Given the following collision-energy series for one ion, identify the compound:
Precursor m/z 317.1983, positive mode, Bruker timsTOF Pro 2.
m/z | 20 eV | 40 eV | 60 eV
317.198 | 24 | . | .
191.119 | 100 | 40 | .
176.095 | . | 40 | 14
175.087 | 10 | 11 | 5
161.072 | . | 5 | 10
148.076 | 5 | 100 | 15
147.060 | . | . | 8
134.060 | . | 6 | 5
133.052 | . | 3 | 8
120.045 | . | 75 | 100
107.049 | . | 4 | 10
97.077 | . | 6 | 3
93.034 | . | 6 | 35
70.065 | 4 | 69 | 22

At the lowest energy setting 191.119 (C11H15N2O+) is the base peak; at the highest, 120.045 (C7H6NO+) is.
{"adduct": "[M+H]+", "formula": "C17H24N4O2", "smiles": "CC(C)Cc1nc(CN2CCN(c3ccc(O)cc3)CC2)no1"}
